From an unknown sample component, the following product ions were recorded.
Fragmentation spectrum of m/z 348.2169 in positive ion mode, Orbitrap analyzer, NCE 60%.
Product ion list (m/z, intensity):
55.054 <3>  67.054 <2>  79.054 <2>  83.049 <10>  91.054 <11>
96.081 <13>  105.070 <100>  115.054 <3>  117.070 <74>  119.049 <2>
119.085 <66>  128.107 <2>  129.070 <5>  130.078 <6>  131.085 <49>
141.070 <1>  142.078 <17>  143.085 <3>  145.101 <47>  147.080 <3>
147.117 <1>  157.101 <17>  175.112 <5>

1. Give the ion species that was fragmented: [M+H]+
2. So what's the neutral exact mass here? 347.2097
3. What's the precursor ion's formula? C20H30NO4+
4. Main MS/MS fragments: 119.085 C9H11+; 117.070 C9H9+; 105.070 C8H9+
5. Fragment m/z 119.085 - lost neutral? C11H19NO4
6. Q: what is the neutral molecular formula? C20H29NO4
7. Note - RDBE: 7
8. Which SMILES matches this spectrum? COCC1(O)CCN(C(=O)C2(c3ccc(C)cc3)CCOCC2)CC1
